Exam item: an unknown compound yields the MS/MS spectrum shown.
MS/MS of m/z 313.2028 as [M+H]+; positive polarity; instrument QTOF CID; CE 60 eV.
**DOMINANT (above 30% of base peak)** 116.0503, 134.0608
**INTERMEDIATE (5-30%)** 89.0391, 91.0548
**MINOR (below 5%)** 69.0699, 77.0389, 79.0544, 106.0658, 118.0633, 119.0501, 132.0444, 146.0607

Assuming [M+H]+, what neutral mass results? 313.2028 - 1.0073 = 312.1955 Da.
Candidates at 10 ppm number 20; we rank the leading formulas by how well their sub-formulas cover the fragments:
C18H24N4O +1.6 ppm, 100%
C15H25FN4O2 -2.0 ppm, 99%
C11H21FN10 +6.6 ppm, 62%
C8H22F2N10O +2.9 ppm, 56%
C16H29N2O2P -3.7 ppm, 54%
The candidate C18H24N4O wins on explained fragment intensity; error +1.6 ppm, RDBE 9.
Fragment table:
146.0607 C9H8NO+, loss of C9H17N3
134.0608 C8H8NO+, loss of C10H17N3
116.0503 C8H6N+, loss of C10H19N3O
106.0658 C7H8N+, loss of C11H17N3O
91.0548 C7H7+, loss of C11H18N4O; benzyl/tropylium
89.0391 C7H5+, loss of C11H20N4O
77.0389 C6H5+, loss of C12H20N4O; phenyl
Parts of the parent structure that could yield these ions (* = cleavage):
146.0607 *CNC(=O)c1ccccc1C*
91.0548 *Cc1ccccc1*
89.0391 *Cc1ccccc1*
77.0389 *c1ccccc1*
Solution: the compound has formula C18H24N4O and SMILES CC(C)CC1(CNC(=O)c2ccccc2Cn2cncn2)CC1.
